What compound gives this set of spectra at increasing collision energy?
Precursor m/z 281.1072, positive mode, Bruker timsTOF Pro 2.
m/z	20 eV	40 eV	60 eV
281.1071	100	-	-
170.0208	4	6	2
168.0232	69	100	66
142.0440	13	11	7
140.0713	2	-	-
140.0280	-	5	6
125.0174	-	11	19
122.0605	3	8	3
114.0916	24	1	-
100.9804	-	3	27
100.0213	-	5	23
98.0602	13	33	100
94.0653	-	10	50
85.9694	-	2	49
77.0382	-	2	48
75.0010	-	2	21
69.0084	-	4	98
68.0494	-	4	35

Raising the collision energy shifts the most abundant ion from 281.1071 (C12H17N4O2S+) to 98.0602 (C5H8NO+).
adduct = [M+H]+
fragments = 168.0232 C6H6N3OS+; 142.0440 C5H8N3S+; 125.0174 C5H5N2S+; 114.0916 C6H12NO+; 98.0602 C5H8NO+; 94.0653 C6H8N+; 77.0382 C6H5+; 69.0084 C2HN2O+
formula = C12H16N4O2S
name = rac-(1R,6R)-N-(5-cyclopropyl-1,3,4-thiadiazol-2-yl)-1-hydroxy-3-azabicyclo[4.1.0]heptane-3-carboxamide
smiles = O=C(Nc1nnc(C2CC2)s1)N1CCC2CC2(O)C1
